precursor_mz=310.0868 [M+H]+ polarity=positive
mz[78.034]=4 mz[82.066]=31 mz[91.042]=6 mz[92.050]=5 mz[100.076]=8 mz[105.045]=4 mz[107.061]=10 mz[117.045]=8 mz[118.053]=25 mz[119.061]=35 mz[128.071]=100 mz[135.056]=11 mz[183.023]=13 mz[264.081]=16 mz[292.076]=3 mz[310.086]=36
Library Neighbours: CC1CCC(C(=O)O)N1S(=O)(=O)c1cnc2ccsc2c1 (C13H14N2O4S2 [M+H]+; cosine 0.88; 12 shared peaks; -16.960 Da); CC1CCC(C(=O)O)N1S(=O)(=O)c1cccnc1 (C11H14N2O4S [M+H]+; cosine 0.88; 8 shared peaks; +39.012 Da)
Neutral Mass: 309.0783
Formula: C13H15N3O4S
Fragments: 128.071 C6H10NO2+, 119.061 C7H7N2+, 82.066 C5H8N+
Smiles: Cc1ncc(S(=O)(=O)N2CC(C)C(C(=O)O)C2)cc1C#N
Instrument: Bruker timsTOF Pro 2
Collision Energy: 20/40/60 eV combined
